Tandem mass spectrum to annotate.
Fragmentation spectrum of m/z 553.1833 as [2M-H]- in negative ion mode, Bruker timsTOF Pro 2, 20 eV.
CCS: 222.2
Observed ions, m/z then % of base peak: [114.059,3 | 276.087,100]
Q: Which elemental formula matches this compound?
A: C14H15NO5
Q: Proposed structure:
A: O=C(O)C1CCCN1C(=O)C1COc2ccccc2O1
